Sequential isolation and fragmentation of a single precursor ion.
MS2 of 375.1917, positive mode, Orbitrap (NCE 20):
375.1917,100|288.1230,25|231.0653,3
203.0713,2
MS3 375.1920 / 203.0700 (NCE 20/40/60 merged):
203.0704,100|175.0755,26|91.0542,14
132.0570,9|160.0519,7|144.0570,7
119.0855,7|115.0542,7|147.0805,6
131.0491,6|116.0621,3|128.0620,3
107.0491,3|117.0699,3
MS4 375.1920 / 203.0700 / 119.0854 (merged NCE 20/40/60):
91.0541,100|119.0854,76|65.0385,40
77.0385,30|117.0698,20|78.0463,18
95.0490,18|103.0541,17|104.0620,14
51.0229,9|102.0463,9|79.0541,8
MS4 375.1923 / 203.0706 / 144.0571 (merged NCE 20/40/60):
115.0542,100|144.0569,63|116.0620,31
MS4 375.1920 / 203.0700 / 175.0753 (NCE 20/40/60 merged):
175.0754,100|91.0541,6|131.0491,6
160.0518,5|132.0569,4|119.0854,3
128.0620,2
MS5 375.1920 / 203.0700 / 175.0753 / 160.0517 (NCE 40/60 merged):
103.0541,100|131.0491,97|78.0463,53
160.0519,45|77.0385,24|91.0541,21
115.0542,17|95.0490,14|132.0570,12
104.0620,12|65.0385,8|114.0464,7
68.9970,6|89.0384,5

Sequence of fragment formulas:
C20H27N2O5+, minus C8H16N2O2 gives C12H11O3+, minus C2H3O2 gives C10H8O+
C20H27N2O5+, minus C8H16N2O2 gives C12H11O3+, minus CO gives C11H11O2+, minus CH3 gives C10H8O2+
{"adduct": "[M+H]+", "formula": "C20H26N2O5", "smiles": "Cc1c(CC(=O)NCCCN2CCOCC2)c(=O)oc2c(C)c(O)ccc12", "name": "2-(7-hydroxy-4,8-dimethyl-2-oxo-2H-chromen-3-yl)-N-[3-(4-morpholinyl)propyl]acetamide"}
